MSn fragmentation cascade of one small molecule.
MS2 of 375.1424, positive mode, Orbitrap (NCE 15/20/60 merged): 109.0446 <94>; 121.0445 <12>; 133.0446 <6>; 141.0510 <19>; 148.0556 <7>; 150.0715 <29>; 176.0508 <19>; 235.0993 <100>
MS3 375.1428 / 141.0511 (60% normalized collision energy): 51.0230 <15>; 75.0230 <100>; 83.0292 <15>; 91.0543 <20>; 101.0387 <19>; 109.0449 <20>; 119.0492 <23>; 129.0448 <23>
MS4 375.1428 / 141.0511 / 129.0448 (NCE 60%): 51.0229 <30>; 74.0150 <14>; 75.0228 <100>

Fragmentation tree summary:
C19H18F3N4O+, minus C11H11FN4O gives C8H7F2+
ADDUCT	[M+H]+
FORMULA	C19H17F3N4O
SMILES	CC(c1ccc(F)c(F)c1)N(C)C(=O)c1cn(Cc2cccc(F)c2)nn1
